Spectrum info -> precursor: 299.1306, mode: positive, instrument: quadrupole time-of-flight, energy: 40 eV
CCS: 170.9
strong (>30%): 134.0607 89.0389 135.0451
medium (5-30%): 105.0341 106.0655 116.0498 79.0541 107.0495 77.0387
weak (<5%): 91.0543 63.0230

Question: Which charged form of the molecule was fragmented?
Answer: [M+H]+
Question: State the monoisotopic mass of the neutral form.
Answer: 298.1230
Question: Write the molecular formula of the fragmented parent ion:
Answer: C16H16FN4O+
Question: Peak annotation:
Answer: 134.0607 C8H8NO+; 116.0498 C8H6N+; 106.0655 C7H8N+; 105.0341 C7H5O+; 89.0389 C7H5+
Question: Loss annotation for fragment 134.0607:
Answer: C8H8FN3
Question: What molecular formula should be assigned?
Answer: C16H15FN4O
Question: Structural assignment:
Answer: Cn1c(NC(=O)c2ccc(CN)cc2)nc2cc(F)ccc21
Question: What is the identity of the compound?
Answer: 4-(aminomethyl)-N-(5-fluoro-1-methyl-1H-1,3-benzodiazol-2-yl)benzamide
